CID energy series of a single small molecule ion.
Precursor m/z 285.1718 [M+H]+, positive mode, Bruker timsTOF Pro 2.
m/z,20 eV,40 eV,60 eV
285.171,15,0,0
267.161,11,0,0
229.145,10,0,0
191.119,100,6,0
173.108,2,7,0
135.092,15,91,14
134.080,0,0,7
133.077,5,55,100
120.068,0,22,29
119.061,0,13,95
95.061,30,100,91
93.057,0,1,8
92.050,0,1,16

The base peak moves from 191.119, C11H15N2O+, at the lowest energy to 133.077, C8H9N2+, at the highest.
1. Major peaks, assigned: 267.161 C16H19N4+, 191.119 C11H15N2O+, 135.092 C8H11N2+, 133.077 C8H9N2+, 119.061 C7H7N2+, 95.061 C5H7N2+, 92.050 C6H6N+
2. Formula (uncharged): C16H20N4O
3. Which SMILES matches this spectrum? Cc1c[nH]nc1CN1CC(C)C(=O)N(C)c2ccccc21
4. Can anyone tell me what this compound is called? 1,3-dimethyl-5-[(4-methyl-1H-pyrazol-3-yl)methyl]-2,3,4,5-tetrahydro-1H-1,5-benzodiazepin-2-one
